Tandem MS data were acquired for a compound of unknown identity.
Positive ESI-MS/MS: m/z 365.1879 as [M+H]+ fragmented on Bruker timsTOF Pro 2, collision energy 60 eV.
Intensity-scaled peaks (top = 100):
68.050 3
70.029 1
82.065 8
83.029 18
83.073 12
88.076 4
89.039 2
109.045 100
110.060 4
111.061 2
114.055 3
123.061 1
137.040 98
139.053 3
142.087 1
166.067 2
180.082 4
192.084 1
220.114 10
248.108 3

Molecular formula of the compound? C19H25FN2O4
Key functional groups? amide; tertiary amine; benzene ring; piperidine; morpholine; aryl fluoride
Can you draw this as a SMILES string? O=C(C1CCN(Cc2cc(F)cc3c2OCOC3)CC1)N1CCOCC1
